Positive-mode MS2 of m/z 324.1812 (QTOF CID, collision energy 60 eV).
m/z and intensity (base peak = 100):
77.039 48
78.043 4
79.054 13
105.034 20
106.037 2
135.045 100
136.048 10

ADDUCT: [M+H]+
NEUTRAL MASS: 323.1733
FORMULA: C17H25NO5
RDBE: 6
SMILES: CC1CN(CC(O)COCc2ccc3c(c2)OCO3)CC(C)O1
